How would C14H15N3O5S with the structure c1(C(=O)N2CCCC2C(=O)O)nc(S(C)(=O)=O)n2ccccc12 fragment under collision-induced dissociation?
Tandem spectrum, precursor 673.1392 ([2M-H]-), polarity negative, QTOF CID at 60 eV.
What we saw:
strong (>30%): 292.0761 [C13H14N3O3S-] 78.9851 [CH3O2S-]
medium (5-30%): 212.0835 [C12H10N3O-] 214.0992 [C12H12N3O-]
weak (<5%): 258.0882 [C13H12N3O3-]
